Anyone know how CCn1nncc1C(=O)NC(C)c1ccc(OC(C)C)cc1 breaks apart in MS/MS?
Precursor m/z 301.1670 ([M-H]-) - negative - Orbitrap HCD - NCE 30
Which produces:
{pico m/z 40.0188, int. 0.08 <C2H2N->; pico m/z 68.0500, int. 1.00; pico m/z 96.0561, int. 0.07 <C4H6N3->}
